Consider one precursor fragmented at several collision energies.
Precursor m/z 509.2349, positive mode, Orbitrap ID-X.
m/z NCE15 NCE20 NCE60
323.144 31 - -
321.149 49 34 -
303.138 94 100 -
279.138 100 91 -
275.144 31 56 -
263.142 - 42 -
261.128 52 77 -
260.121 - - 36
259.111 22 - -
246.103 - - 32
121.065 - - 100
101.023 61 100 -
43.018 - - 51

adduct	[M+H]+
fragments	323.144 C21H20FO2+, 321.149 C18H22FO4+, 275.144 C17H20FO2+, 261.128 C16H18FO2+, 260.121 C16H17FO2+, 121.065 C8H9O+, 101.023 C4H5O3+, 43.018 C2H3O+
formula	C27H34F2O7
smiles	CCCC(=O)OC1(C(=O)COC(C)=O)CCC2C3CC(F)C4=CC(=O)C=CC4(C)C3(F)C(O)CC21C
name	difluprednate
